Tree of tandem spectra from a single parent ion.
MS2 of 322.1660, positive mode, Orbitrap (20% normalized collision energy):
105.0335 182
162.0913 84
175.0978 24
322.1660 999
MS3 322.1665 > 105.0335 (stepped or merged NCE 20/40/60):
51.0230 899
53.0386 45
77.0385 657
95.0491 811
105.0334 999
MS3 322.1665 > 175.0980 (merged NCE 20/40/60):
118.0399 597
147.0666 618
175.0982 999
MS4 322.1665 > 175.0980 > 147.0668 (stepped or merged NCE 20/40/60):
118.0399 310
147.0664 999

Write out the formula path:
C18H20N5O+ -(C11H15N5)-> C7H5O+
C18H20N5O+ -(C9H9NO)-> C9H11N4+ -(C2H4)-> C7H7N4+
ADDUCT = [M+H]+
FORMULA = C18H19N5O
SMILES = c1(N2CCCN(C(=O)c3ccccc3)CC2)ncnc2[nH]ccc12
